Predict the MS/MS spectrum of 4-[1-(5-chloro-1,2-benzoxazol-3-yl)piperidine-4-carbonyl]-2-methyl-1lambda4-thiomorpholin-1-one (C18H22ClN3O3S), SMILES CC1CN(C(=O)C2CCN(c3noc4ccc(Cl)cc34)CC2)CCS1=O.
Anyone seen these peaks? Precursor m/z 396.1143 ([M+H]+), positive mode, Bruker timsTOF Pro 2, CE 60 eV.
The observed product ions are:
82.0658 169 C5H8N+
126.9945 101
152.9982 300
154.0060 387 C7H5ClNO+
181.0170 999 C8H6ClN2O+
194.0385 79
207.0332 159 C10H8ClN2O+
235.0636 85 C12H12ClN2O+
